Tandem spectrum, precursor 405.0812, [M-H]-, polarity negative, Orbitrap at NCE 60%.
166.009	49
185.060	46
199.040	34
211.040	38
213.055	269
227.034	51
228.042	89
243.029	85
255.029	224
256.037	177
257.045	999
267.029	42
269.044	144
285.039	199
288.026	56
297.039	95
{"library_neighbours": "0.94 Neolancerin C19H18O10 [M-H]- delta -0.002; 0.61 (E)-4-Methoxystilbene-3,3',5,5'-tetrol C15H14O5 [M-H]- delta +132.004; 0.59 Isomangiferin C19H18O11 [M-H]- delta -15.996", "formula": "C19H18O10", "fragments": "285.039 C15H9O6-, 257.045 C14H9O5-, 256.037 C14H8O5-, 255.029 C14H7O5-, 213.055 C13H9O3-", "np_class": "Shikimates and Phenylpropanoids; Xanthones", "smiles": "O=c1c2cc(O)ccc2oc2c(C3OC(CO)C(O)C(O)C3O)c(O)cc(O)c12", "name": "Lancerin", "reported_from": "Polygala tenuifolia, Polygala caudata, Tripterospermum lanceolatum, Polygala sibirica"}
